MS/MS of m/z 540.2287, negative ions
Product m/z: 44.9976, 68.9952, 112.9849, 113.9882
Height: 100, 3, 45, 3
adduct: [M+HCOO]-
candidate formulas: C26H33N5O3S (+0.2 ppm), C25H38ClN3O3S (-3.5 ppm), C18H38ClN9OS2 (-4.9 ppm); 111 CHNOPSFCl formulas within 5 ppm
formula: C26H33N5O3S
name: 3-{5-[(4-METHYLPIPERIDIN-1-YL)SULFONYL]-1H-INDOL-1-YL}-1-[4-(PYRIDIN-2-YL)PIPERAZIN-1-YL]PROPAN-1-ONE
smiles: CC1CCN(S(=O)(=O)c2ccc3c(ccn3CCC(=O)N3CCN(c4ccccn4)CC3)c2)CC1
instrument: Orbitrap ID-X
collision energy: 15% (normalized)
